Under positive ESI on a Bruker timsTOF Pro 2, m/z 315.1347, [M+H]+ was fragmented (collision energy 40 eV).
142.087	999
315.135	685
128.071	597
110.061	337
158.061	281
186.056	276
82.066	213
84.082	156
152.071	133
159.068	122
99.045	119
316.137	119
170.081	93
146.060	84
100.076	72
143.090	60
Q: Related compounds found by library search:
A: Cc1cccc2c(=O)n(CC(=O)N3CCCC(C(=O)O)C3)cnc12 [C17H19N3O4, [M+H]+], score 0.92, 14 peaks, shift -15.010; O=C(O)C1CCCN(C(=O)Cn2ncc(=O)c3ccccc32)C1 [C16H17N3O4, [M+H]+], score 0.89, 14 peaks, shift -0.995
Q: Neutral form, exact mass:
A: 314.1267
Q: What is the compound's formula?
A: C17H18N2O4
Q: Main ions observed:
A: 186.056 C11H8NO2+, 158.061 C10H8NO+, 142.087 C7H12NO2+, 128.071 C6H10NO2+, 110.061 C6H8NO+
Q: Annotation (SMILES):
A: O=C(O)C1CCCN(C(=O)Cn2ccc(=O)c3ccccc32)C1
